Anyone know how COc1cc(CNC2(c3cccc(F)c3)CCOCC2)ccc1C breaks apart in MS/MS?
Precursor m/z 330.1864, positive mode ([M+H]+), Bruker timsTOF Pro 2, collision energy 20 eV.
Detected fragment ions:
135.081 100
179.087 60
161.077 12
149.077 8
109.045 5
152.108 4
CCS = 180.4
